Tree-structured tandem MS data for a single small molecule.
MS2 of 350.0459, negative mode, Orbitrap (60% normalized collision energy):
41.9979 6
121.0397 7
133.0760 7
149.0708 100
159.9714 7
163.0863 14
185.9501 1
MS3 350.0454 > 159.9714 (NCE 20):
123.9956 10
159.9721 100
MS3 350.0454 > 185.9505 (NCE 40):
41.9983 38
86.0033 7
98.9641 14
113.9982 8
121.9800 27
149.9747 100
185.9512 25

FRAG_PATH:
C16H14Cl2N3O2- -(C10H10N2O2)-> C6H4Cl2N-
C16H14Cl2N3O2- -(C9H12N2O)-> C7H2Cl2NO-
ADDUCT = [M-H]-
FORMULA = C16H15Cl2N3O2
SMILES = O=c1c2c(ncn1CC(=O)Nc1ccc(Cl)c(Cl)c1)CCCC2
